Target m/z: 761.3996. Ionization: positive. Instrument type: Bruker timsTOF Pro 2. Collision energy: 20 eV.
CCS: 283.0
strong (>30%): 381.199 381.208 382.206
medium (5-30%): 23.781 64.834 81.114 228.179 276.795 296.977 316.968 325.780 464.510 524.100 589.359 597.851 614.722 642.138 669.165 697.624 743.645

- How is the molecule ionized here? [2M+H]+
- Monoisotopic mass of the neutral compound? 380.1947
- Deduce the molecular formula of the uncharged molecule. C19H28N2O6
- Annotated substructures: carboxylic acid, amide, methoxy, tertiary amine, benzene ring, morpholine
- Compound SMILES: COc1cc(C(=O)N2CCOC(CN(C)CC(=O)O)C2)ccc1OC(C)C
